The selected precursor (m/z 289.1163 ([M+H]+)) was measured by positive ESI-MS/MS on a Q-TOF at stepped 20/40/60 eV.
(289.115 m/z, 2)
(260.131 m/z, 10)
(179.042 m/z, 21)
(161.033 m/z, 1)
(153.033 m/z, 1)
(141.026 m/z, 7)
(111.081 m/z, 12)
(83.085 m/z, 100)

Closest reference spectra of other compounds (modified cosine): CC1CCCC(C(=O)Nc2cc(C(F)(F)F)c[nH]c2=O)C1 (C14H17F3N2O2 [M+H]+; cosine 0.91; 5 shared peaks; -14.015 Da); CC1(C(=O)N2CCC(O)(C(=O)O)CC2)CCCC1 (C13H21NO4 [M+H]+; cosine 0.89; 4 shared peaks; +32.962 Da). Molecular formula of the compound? C13H15F3N2O2. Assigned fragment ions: 179.042 C6H6F3N2O+; 141.026 C6H3F2N2+; 111.081 C7H11O+; 83.085 C6H11+. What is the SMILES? O=C(Nc1cc(C(F)(F)F)c[nH]c1=O)C1CCCCC1. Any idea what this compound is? N-[2-oxo-5-(trifluoromethyl)-1,2-dihydropyridin-3-yl]cyclohexanecarboxamide.
